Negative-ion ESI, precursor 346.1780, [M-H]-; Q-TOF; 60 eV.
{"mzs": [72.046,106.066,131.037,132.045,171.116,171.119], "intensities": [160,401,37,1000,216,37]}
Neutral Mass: 347.1845
Formula: C18H25N3O4
Smiles: CC(=O)N(CC(=O)O)C1CCCN(C(=O)Cc2ccc(C)nc2)CC1
